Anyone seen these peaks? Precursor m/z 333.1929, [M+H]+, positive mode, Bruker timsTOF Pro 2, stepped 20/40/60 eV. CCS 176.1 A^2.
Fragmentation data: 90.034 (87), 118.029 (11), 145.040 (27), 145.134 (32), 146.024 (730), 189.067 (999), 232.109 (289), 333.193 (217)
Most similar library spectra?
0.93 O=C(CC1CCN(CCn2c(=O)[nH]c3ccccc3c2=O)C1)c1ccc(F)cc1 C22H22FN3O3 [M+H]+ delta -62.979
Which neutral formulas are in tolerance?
C10H24N10OS (+0.3 ppm), C14H25FN4O4 (-1.1 ppm), C9H26ClFN8O2 (+1.5 ppm), C17H24N4O3 (+2.4 ppm), C15H23F3N4O (+9.7 ppm); 25 CHNOPSFCl formulas within 10 ppm
Provide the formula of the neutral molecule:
C17H24N4O3
Rings/DBs:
8
Molecular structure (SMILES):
CCN(CC)C(=O)CN(C)c1nc2ccccc2c(=O)n1CCO
Chemical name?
N,N-diethyl-2-{[3-(2-hydroxyethyl)-4-oxo-3,4-dihydroquinazolin-2-yl](methyl)amino}acetamide
